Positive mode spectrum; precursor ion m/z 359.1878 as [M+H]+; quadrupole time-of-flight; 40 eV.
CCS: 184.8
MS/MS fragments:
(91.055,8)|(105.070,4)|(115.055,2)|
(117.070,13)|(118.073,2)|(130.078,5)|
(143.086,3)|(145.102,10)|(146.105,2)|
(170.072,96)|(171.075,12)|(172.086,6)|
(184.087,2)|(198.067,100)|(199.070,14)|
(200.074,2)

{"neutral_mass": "358.1794", "candidate_formulas": "C16H27ClF4N2 (+1.8 ppm), C22H22N4O (+3.2 ppm), C12H28F2N6S2 (+5.7 ppm); 58 CHNOPSFCl formulas within 10 ppm", "formula": "C22H22N4O", "fragments": "198.067 C11H8N3O+, 170.072 C10H8N3+, 145.102 C11H13+, 117.070 C9H9+, 91.055 C7H7+", "smiles": "CC1(Cc2ccccc2)CN(C(=O)c2cccc(Nc3ncccn3)c2)C1"}
